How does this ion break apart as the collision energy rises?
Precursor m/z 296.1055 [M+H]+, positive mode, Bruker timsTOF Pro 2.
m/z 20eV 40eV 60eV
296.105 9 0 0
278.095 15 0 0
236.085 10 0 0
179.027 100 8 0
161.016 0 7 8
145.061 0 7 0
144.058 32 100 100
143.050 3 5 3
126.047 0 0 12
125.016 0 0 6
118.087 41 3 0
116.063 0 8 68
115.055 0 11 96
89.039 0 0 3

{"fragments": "278.095 C15H17ClNO2+; 236.085 C13H15ClNO+; 179.027 C10H8ClO+; 126.047 C10H6+; 118.087 C5H12NO2+; 116.063 C9H8+; 115.055 C9H7+", "formula": "C15H18ClNO3", "smiles": "CCN(CCC(=O)O)C(=O)C1CC1c1ccccc1Cl"}
